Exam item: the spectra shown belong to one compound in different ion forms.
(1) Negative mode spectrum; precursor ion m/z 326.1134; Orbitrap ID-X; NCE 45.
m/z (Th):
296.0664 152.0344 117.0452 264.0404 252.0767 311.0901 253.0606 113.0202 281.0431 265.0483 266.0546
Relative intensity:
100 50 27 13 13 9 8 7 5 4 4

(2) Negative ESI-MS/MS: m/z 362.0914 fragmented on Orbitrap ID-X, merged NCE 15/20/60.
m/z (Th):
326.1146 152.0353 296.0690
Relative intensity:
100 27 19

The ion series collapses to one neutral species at 327.1207 from 326.1134 as [M-H]-, 327.1220 from 362.0914 as [M+Cl]-.
Predicted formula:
C17H17N3O4
Which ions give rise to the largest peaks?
from the [M+Cl]- precursor, 326.1146 C17H16N3O4-
Compound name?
N-(3,4,5-trimethoxyphenyl)-1H-indazole-3-carboxamide
Give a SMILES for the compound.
COc1cc(NC(=O)c2n[nH]c3ccccc23)cc(OC)c1OC
